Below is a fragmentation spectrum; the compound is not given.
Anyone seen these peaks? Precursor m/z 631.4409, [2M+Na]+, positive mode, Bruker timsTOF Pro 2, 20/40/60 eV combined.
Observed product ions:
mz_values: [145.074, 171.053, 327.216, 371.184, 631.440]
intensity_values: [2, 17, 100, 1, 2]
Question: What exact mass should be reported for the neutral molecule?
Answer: 304.2263
Question: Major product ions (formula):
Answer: 327.216 C17H28N4NaO+; 171.053 C8H8N2NaO+
Question: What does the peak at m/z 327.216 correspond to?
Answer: C17H28N4NaO+
Question: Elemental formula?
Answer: C17H28N4O
Question: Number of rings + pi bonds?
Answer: 6
Question: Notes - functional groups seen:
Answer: secondary amine; urea; pyridine; piperidine
Question: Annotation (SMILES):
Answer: Cc1cccnc1CNC(=O)NC1CC(C)(C)NC(C)(C)C1
